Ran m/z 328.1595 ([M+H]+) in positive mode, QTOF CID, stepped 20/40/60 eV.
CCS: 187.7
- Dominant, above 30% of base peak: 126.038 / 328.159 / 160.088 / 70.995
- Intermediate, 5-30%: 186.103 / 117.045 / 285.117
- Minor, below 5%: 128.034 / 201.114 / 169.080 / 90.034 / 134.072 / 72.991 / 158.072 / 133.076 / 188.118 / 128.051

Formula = C17H21N5S
Precursor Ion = C17H22N5S+
Smiles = CCc1nc(CN2CCN(c3cc(C#N)cc(C)n3)CC2)cs1
